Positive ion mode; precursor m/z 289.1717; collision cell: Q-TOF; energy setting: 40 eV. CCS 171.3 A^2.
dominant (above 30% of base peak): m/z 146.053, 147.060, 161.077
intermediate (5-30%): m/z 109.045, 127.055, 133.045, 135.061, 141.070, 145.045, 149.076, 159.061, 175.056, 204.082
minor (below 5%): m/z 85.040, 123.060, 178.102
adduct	[M+H]+
neutral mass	288.1638
precursor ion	C17H22FN2O+
fragments	204.082 C12H11FNO+; 175.056 C11H8FO+; 161.077 C11H10F+; 147.060 C10H8F+; 146.053 C10H7F+
diagnostic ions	109.045 = fluorobenzyl
formula	C17H21FN2O
rdbe	8
groups	urea, benzene ring, aryl fluoride
smiles	O=C(NCCC1CC1)N1CC=C(c2ccccc2F)CC1
